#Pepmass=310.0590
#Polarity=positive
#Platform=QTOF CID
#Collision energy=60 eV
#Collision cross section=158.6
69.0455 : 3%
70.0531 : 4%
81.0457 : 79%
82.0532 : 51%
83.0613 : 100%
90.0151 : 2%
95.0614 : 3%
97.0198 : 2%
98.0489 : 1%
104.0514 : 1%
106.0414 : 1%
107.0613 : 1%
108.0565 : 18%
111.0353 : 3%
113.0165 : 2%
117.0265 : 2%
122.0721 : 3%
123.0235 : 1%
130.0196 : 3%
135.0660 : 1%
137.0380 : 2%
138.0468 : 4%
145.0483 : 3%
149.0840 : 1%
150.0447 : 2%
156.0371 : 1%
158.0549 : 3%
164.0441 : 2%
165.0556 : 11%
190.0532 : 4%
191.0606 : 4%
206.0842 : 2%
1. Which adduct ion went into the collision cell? [M+H]+
2. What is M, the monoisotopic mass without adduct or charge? 309.0507
3. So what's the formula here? C9H10F3N5O2S
4. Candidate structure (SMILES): Cn1cnc(S(=O)(=O)Nc2cn(C)nc2C(F)(F)F)c1
5. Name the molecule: 1-methyl-N-[1-methyl-3-(trifluoromethyl)-1H-pyrazol-4-yl]-1H-imidazole-4-sulfonamide
